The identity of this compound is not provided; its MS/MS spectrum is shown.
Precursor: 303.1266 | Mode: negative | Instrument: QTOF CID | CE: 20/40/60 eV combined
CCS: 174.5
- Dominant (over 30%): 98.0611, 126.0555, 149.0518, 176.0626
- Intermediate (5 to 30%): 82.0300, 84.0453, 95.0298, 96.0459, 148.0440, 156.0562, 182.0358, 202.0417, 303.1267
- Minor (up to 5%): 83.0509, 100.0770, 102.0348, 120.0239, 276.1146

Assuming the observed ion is [M-H]-, M is 303.1266 + 1.0073 = 304.1339 Da.
Mass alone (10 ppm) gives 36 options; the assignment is C15H17FN4O2, error +1.1 ppm, RDBE 9.
The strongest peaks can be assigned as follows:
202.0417 C10H5FN3O-, loss of C5H11NO
182.0358 C10H4N3O-, loss of C5H12FNO
176.0626 C9H7FN3-, loss of C6H9NO2
126.0555 C6H8NO2-, loss of C9H8FN3
98.0611 C5H8NO-, loss of C10H8FN3O
96.0459 C5H6NO-, loss of C10H10FN3O
84.0453 C4H6NO-, loss of C11H10FN3O
Fragment-to-structure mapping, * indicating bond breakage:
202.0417 *C(=O)Nc1cnn(-c2ccccc2F)c1
182.0358 *C(=O)Nc1cnn(-c2ccccc2*)c1
176.0626 *Nc1cnn(-c2ccccc2F)c1
126.0555 *C(=O)NCC1CC(O)C1
Assigned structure O=C(NCC1CC(O)C1)Nc1cnn(-c2ccccc2F)c1; molecular formula C15H17FN4O2.
